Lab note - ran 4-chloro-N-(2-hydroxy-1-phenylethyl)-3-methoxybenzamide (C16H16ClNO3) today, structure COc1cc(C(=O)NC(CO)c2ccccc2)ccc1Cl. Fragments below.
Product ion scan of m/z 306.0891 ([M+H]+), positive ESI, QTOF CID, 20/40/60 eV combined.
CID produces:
intense (>30%): 186.032 [C8H9ClNO2+], 169.006 [C8H6ClO2+], 143.026 [C7H8ClO+], 128.003 [C6H5ClO+], 121.065 [C8H9O+], 103.055 [C8H7+], 77.039 [C6H5+]
moderate (5-30%): 141.010 [C7H6ClO+], 125.987 [C6H3ClO+], 111.000 [C6H4Cl+], 108.057, 79.054 [C6H7+]
CCS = 173.1
